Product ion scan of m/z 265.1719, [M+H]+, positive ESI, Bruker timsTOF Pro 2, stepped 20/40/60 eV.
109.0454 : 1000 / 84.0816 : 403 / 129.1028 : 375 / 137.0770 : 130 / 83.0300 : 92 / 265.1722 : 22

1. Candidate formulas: C17H25Cl (+0.5 ppm), C12H22F2N2O2 (-1.2 ppm), C15H21FN2O (+3.1 ppm), C12H25FN2OS (-9.6 ppm), C10H24N4O2S (+9.9 ppm); 10 CHNOPSFCl formulas within 10 ppm
2. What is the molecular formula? C15H21FN2O
3. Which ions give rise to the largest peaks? 137.0770 C9H10F+, 129.1028 C6H13N2O+, 109.0454 C7H6F+, 84.0816 C5H10N+
4. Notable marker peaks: 109.0454 = fluorobenzyl
5. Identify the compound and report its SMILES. CCC(NC1CCCCNC1=O)c1ccccc1F
